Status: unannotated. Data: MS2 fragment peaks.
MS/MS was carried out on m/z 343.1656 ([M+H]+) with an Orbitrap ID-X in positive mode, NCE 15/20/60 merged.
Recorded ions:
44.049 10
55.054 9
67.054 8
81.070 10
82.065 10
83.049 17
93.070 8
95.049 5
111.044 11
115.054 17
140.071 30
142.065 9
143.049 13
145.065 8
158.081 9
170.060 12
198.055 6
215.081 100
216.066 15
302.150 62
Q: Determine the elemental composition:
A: C19H22N2O4
Q: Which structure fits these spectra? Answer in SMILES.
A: O=C(NC1(CCO)CCOCC1)c1noc2c1CCc1ccccc1-2
